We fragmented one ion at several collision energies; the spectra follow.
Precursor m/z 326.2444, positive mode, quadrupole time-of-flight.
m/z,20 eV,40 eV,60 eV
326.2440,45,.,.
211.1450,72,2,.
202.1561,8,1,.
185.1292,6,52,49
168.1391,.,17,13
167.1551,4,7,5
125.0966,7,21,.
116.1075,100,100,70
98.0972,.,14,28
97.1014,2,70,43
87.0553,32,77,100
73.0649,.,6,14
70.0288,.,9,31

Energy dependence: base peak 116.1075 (C6H14NO+) at low CE -> 87.0553 (C3H7N2O+) at high CE.
{"adduct": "[M+H]+", "fragments": "211.1450 C11H19N2O2+, 185.1292 C9H17N2O2+, 168.1391 C10H18NO+, 125.0966 C8H13O+, 116.1075 C6H14NO+, 98.0972 C6H12N+, 97.1014 C7H13+, 87.0553 C3H7N2O+", "formula": "C17H31N3O3", "smiles": "CC1(C)CN(C(=O)NCCNC(=O)CC2CCCCC2)CCO1"}
